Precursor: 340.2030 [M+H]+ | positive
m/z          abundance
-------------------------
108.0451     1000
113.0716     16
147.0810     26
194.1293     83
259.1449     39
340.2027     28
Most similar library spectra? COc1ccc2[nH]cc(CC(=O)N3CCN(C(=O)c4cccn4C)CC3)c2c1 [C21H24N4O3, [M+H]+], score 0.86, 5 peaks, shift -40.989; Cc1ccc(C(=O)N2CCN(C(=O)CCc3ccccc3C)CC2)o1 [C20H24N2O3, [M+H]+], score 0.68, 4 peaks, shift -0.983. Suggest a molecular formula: C20H25N3O2. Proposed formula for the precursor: C20H26N3O2+. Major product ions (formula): 259.1449 C15H19N2O2+; 194.1293 C10H16N3O+; 108.0451 C6H6NO+. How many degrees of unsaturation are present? 10. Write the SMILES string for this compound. Cn1cccc1C(=O)N1CCN(C(=O)CCCc2ccccc2)CC1. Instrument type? Bruker timsTOF Pro 2. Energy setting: 20 eV. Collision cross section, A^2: 185.0.
